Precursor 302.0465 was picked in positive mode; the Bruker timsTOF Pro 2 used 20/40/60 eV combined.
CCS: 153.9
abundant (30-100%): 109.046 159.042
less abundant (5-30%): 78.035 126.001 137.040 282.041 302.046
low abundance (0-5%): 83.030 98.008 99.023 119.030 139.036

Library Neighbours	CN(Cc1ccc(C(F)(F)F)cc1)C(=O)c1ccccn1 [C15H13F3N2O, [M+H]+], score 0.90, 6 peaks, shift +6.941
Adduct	[M+H]+
Neutral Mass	301.0384
Formula	C13H10F3NO2S
Fragments	282.041 C13H10F2NO2S+, 159.042 C8H6F3+, 126.001 C5H4NOS+, 119.030 C8H4F+
Smiles	O=S(=O)(Cc1ccccc1C(F)(F)F)c1ccccn1
